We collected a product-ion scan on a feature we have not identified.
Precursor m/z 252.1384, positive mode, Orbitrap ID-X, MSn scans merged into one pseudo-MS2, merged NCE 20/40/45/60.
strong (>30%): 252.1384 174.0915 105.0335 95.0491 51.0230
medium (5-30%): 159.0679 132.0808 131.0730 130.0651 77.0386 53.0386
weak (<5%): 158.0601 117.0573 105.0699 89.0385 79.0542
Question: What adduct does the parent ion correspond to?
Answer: [M+H]+
Question: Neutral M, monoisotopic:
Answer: 251.1310
Question: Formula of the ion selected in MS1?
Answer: C17H18NO+
Question: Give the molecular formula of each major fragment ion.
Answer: 174.0915 C11H12NO+; 105.0335 C7H5O+; 77.0386 C6H5+
Question: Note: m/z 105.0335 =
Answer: C7H5O+
Question: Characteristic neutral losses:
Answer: C6H6 (benzene) to 174.0915
Question: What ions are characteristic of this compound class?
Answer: 105.0335 = benzoyl, 77.0386 = phenyl
Question: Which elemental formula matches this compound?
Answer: C17H17NO
Question: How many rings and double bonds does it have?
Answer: 10
Question: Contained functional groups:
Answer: ketone, aniline nitrogen, benzene ring
Question: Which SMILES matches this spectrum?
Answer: c1cc(C)c(NC=CC(=O)c2ccccc2)cc1C
